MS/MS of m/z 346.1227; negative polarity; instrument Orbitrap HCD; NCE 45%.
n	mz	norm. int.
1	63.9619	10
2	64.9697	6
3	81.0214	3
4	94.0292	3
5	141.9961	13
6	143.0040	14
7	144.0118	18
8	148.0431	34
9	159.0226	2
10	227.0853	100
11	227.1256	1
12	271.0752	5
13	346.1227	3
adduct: [M-H]-
formula: C17H21N3O3S
name: 1-METHYL-N-PHENYL-4-(PIPERIDINE-1-SULFONYL)-1H-PYRROLE-2-CARBOXAMIDE
smiles: Cn1cc(S(=O)(=O)N2CCCCC2)cc1C(=O)Nc1ccccc1
